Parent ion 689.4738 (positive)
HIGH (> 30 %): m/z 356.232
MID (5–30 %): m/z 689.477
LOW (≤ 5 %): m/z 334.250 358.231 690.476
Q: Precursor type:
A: [2M+Na]+
Q: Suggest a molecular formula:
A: C19H31N3O2
Q: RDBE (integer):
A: 6
Q: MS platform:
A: Bruker timsTOF Pro 2
Q: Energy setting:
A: 20 eV
Q: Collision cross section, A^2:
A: 277.5
